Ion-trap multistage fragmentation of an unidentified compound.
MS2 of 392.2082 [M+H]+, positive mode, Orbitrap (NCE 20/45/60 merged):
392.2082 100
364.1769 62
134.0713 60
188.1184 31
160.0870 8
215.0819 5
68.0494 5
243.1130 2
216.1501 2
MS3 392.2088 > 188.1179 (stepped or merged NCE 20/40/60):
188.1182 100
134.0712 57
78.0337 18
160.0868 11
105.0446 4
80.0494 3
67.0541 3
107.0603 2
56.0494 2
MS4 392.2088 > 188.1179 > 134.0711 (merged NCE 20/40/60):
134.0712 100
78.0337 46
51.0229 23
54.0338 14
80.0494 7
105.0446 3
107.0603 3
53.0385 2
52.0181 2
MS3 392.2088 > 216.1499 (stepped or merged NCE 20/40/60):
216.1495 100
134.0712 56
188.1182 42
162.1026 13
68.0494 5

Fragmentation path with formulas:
C22H26N5O2+ -(C11H12N2O2)-> C11H14N3+ -(C4H6)-> C7H8N3+
C22H26N5O2+ -(C9H8N2O2)-> C13H18N3+
Give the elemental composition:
C22H25N5O2
Deduced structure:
O=C1CN(C2CCN(c3cc(C4CCC4)ncn3)CC2)C(=O)N1c1ccccc1
